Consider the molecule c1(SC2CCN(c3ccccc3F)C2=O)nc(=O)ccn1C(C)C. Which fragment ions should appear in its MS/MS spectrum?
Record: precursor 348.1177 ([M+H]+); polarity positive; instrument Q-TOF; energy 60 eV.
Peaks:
Product m/z: 210.039, 178.067, 167.028, 150.072, 148.057, 140.017, 135.051, 133.043, 130.066, 125.018, 124.057, 122.042, 111.986, 111.049, 108.045, 103.055, 97.042, 96.045, 95.029, 77.040
RelativeIntensity: 6, 7, 18, 9, 4, 4, 14, 4, 7, 7, 100, 44, 12, 4, 18, 5, 5, 4, 12, 11
